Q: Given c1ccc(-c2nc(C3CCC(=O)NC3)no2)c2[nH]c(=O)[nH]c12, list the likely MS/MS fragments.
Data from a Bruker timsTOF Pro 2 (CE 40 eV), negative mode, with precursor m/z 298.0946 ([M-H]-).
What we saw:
[
mz:157.028 int:100
mz:200.034 int:96
mz:132.033 int:56
mz:129.034 int:32
mz:227.057 int:25 C11H7N4O2-
mz:197.061 int:16
mz:212.082 int:16
mz:174.030 int:13
mz:199.063 int:9 C10H7N4O-
mz:255.086 int:5
mz:184.052 int:5
mz:210.067 int:4
mz:172.038 int:2
]
CCS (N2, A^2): 174.4
